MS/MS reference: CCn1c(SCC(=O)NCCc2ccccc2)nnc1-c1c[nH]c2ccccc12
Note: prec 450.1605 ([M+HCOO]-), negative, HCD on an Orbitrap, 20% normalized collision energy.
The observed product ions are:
211.0989 [108] = C12H11N4-, 242.0639 [184], 404.1572 [1000]
